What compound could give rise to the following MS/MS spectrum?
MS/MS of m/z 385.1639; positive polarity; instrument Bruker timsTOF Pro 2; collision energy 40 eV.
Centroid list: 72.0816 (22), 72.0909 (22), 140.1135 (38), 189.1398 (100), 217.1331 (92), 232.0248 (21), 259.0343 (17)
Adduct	[M+Na]+
Formula	C21H22N4O2
Smiles	CN(Cc1noc(-c2ccccc2)n1)C1CCN(Cc2ccccc2)C1=O
Name	1-benzyl-3-{methyl[(5-phenyl-1,2,4-oxadiazol-3-yl)methyl]amino}pyrrolidin-2-one
